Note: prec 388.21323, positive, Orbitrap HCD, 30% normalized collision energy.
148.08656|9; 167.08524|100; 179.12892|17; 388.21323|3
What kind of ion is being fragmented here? [M+H]+
Formulas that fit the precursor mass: C23H25N5O (+0.1 ppm), C12H30FN7O4S (-1.2 ppm), C20H31F2NO2S (+4.1 ppm); 29 CHNOPSFCl formulas within 5 ppm
Elemental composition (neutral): C23H25N5O
State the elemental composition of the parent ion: C23H26N5O+
Which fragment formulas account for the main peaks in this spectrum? 179.12892 C9H15N4+, 167.08524 C13H11+, 148.08656 C8H10N3+
Substructure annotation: urea, benzene ring
Q: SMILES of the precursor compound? Cc1ccc(N2CC(N(C)C(=O)NC(c3ccccc3)c3ccccc3)C2)nn1
